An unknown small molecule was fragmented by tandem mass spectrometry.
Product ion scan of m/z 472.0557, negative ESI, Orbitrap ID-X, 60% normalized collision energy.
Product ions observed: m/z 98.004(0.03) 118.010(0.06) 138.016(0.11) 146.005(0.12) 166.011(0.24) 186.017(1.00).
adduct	[M-H]-
neutral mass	473.0633
precursor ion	C20H12F6N3O2S-
fragments	186.017 C8H3F3NO-, 166.011 C8H2F2NO-, 146.005 C8HFNO-, 138.016 C7H2F2N-
formula	C20H13F6N3O2S
rdbe	13
class	Benzoic acids and derivatives
groups	amide; nitrile; thioether; benzene ring; trifluoromethyl
smiles	CC(C#N)(COc1cc(C#N)ccc1C(F)(F)F)NC(=O)c1ccc(SC(F)(F)F)cc1
name	Monepantel
